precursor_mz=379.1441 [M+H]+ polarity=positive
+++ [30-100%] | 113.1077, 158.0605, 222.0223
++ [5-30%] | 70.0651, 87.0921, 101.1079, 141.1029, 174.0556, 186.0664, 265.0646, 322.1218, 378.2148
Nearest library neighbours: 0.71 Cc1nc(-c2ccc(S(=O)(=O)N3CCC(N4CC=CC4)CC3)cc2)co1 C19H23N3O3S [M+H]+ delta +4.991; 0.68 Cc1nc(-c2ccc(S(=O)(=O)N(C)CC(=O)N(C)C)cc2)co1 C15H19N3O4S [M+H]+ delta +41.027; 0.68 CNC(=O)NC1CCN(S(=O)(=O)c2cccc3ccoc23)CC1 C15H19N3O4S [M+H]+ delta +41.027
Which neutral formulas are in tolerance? C25H18N2O2 (0.0 ppm), C10H19F5N8S (-1.4 ppm), C17H22N4O4S (+1.7 ppm), C20H18F4N2O (+3.4 ppm); 123 CHNOPSFCl formulas within 10 ppm
Provide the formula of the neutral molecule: C17H22N4O4S
What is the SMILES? Cc1nc(-c2ccc(S(=O)(=O)NCCCN3CCNC(=O)C3)cc2)co1
Instrument: Bruker timsTOF Pro 2
Collision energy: 40 eV
CCS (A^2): 193.9
